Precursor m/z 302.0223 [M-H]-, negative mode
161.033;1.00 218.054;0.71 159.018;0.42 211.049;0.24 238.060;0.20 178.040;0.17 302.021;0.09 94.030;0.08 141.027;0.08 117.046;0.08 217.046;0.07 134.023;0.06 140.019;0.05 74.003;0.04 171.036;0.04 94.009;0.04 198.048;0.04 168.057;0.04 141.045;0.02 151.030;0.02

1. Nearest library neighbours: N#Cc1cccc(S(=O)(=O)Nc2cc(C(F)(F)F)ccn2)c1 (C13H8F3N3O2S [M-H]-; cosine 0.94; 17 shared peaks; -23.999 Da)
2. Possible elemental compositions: C12H12F2NO2PS (+0.4 ppm), C11H8F3N3O2S (+2.1 ppm), C11H14ClN3OS2 (+9.6 ppm); 59 CHNOPSFCl formulas within 10 ppm
3. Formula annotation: C11H8F3N3O2S
4. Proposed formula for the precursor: C11H7F3N3O2S-
5. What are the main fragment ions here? 161.033 C6H4F3N2-, 159.018 C6H2F3N2-, 141.027 C6H3F2N2-
6. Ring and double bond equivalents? 8
7. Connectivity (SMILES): O=S(=O)(Nc1cc(C(F)(F)F)ccn1)c1cccnc1
8. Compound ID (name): N-[4-(trifluoromethyl)pyridin-2-yl]pyridine-3-sulfonamide
9. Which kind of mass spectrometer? Bruker timsTOF Pro 2
10. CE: 40 eV
11. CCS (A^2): 157.3
